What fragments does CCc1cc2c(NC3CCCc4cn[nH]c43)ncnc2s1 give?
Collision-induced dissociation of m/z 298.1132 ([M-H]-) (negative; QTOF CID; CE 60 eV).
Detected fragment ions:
#MZ, int, Ion
163.022, 1000, C7H5N3S-
162.014, 700, C7H4N3S-
178.044, 230, C8H8N3S-
Collision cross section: 183.1
